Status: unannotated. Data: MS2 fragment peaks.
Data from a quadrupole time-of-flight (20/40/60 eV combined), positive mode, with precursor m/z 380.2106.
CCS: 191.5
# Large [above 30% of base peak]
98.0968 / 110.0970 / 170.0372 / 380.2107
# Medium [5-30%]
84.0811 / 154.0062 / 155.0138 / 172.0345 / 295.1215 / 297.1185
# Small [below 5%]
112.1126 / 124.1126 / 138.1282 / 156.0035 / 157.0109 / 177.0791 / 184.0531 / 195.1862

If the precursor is [M+H]+, then M = 380.2106 - 1.0073 = 379.2033 Da.
Within 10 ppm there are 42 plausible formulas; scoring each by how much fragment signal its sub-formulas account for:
C20H30ClN3O2 +1.8 ppm, 89%
C19H30N3O3P +2.2 ppm, 81%
C18H26FN5O3 +3.6 ppm, 81%
Assigned: C20H30ClN3O2; ppm error +1.8; rings + double bonds 7.
Assigned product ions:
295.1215 C15H20ClN2O2+, loss of piperidine (C5H11N)
170.0372 C8H9ClNO+, loss of C12H22N2O
110.0970 C7H12N+, loss of C13H19ClN2O2
98.0968 C6H12N+, loss of C14H19ClN2O2
84.0811 C5H10N+, loss of C15H21ClN2O2; tetrahydropyridinium (piperidine type)
Fragment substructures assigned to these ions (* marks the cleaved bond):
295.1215 *C1CCN(C(C)C(=O)Nc2cc(Cl)ccc2OC)CC1
98.0968 *C(*)N1CCCCC1
84.0811 *N1CCCCC1
This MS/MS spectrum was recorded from COc1ccc(Cl)cc1NC(=O)C(C)N1CCC(N2CCCCC2)CC1, which has the formula C20H30ClN3O2.
